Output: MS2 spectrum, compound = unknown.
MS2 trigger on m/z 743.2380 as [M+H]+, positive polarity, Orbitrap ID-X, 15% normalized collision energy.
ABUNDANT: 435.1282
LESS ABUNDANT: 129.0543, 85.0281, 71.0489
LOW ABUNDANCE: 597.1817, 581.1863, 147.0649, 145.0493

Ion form [M+H]+; neutral M computed as 743.2380 - 1.0073 = 742.2307.
Filtering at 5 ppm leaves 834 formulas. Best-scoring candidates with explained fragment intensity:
C42H38F3O7P 0.0 ppm, 100%
C30H34N10O13 +0.1 ppm, 100%
C34H43FO15S +0.1 ppm, 100%
C33H42O19 -1.8 ppm, 100%
Coverage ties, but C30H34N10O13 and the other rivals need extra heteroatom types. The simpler C33H42O19 is right (-1.8 ppm; RDBE 13).
Fragment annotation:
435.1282 C21H23O10+, loss of C12H20O9
147.0649 C6H11O4+, loss of C27H32O15
129.0543 C6H9O3+, loss of C27H34O16
85.0281 C4H5O2+, loss of C29H38O17
71.0489 C4H7O+, loss of C29H36O18
Cleaved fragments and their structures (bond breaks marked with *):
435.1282 *Oc1c(-c2ccc(OCCO)c(OCCO)c2)oc2cc(OCCO)cc(O)c2c1=O
147.0649 *C1OC(C)C(O)C(O)C1O
85.0281 *C(C)C(O)C(*)O
The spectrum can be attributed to Troxerutin, C33H42O19, CC1OC(OCC2OC(Oc3c(-c4ccc(OCCO)c(OCCO)c4)oc4cc(OCCO)cc(O)c4c3=O)C(O)C(O)C2O)C(O)C(O)C1O.
No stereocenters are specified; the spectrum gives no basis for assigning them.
